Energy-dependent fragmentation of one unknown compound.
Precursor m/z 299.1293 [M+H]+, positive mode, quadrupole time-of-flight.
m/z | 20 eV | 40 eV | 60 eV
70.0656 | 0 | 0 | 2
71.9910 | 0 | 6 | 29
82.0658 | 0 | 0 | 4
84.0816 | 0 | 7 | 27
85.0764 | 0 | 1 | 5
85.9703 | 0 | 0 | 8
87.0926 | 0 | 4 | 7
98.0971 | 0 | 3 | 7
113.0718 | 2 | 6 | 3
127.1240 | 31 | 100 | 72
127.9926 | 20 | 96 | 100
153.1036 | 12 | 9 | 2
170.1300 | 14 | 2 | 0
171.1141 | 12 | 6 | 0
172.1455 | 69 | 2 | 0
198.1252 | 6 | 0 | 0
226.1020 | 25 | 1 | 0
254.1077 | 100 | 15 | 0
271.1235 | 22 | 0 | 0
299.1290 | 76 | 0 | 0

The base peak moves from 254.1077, C10H16N5OS+, at the lowest energy to 127.9926, C3H2N3OS+, at the highest.
- Which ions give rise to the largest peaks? 254.1077 C10H16N5OS+, 172.1455 C8H18N3O+, 170.1300 C8H16N3O+, 153.1036 C8H13N2O+, 127.9926 C3H2N3OS+, 127.1240 C7H15N2+, 84.0816 C5H10N+
- What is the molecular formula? C11H18N6O2S
- Proposed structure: CC(C)(C(N)=O)N1CCN(C(=O)Nc2cnns2)CC1
